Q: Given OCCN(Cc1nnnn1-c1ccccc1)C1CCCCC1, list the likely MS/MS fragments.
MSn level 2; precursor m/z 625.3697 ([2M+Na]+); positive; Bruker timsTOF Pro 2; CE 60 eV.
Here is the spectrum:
>30%:
156.1393 [C9H18NO+], 324.1794 [C16H23N5NaO+]
5-30%:
74.0605 [C3H8NO+], 141.0430
CCS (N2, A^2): 249.4
